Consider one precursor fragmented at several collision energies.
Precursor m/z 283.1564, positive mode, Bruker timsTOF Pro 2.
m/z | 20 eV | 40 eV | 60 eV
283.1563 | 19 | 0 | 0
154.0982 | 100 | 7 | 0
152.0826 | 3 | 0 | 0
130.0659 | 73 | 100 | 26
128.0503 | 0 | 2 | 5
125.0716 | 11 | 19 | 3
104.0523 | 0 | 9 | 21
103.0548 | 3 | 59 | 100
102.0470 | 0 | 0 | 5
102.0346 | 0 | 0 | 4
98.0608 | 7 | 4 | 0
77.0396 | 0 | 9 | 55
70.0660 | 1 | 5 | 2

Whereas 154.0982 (C7H12N3O+) is the most intense fragment under gentle conditions, 103.0548 (C8H7+) prevails under harsh ones.
1. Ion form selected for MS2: [M+H]+
2. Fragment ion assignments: 154.0982 C7H12N3O+, 130.0659 C9H8N+, 125.0716 C6H9N2O+, 103.0548 C8H7+, 77.0396 C6H5+
3. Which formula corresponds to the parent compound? C16H18N4O
4. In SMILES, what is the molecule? Cc1noc(C2CCN(C(C)c3cccc(C#N)c3)C2)n1
